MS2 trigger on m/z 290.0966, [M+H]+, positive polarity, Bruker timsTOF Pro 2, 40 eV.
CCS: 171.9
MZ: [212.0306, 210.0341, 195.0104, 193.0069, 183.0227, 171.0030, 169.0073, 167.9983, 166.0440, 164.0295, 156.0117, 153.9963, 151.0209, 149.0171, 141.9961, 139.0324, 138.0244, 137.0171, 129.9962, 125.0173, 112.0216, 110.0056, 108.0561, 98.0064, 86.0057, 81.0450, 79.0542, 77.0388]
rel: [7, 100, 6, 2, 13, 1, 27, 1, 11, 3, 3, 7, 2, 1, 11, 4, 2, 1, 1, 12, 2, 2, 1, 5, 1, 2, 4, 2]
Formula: C14H15N3O2S
Smiles: Cn1cc(-c2ncc(C(=O)OC3(C4CC4)CC3)s2)cn1
